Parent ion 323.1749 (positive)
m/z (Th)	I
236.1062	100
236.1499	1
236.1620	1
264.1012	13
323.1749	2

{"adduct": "[M+H]+", "formula": "C20H22N2O2", "class": "Carboxylic acids and derivatives / Amino acids, peptides, and analogues", "groups": "amide; lactam; benzene ring", "smiles": "CC(C)NC(=O)C(Cc1ccccc1)N1Cc2ccccc2C1=O", "instrument": "Orbitrap ID-X", "collision_energy": "NCE 20"}
